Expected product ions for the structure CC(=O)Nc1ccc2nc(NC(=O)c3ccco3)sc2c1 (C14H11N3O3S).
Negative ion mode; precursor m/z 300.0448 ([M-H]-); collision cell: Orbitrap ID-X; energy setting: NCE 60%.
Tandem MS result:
57.9755 97
67.0188 98 C4H3O-
162.0133 100 C7H4N3S-
164.0052 34
179.0287 93 C8H7N2OS-
190.0083 75 C8H4N3OS-
205.0318 49
206.0397 99 C9H8N3OS-
231.0238 36
232.0191 32 C10H6N3O2S-
257.0271 37
273.0348 28
